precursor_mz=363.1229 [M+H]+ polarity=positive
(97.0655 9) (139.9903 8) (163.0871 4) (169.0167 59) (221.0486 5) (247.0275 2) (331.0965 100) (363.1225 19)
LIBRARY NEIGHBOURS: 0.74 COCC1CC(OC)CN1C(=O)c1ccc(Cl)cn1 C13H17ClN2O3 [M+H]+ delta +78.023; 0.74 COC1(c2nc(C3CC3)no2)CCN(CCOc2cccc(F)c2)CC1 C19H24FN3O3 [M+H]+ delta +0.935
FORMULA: C17H19ClN4O3
FRAGMENTS: 331.0965 C16H16ClN4O2+, 169.0167 C7H6ClN2O+, 97.0655 C6H9O+
SMILES: n1c(C2CC2)noc1C1(OC)CCN(C(=O)c2ccc(Cl)cn2)CC1
INSTRUMENT: Bruker timsTOF Pro 2
COLLISION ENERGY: 20 eV
CCS: 183.3
